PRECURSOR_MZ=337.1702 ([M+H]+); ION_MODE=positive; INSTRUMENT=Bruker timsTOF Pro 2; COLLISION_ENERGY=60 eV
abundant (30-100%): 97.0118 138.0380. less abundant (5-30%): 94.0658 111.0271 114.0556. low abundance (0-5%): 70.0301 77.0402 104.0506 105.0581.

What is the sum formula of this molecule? C16H24N4O2S. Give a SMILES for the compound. O=C(N1CCOCC1)N1CCN(Cc2nc3c(s2)CCC3)CC1.
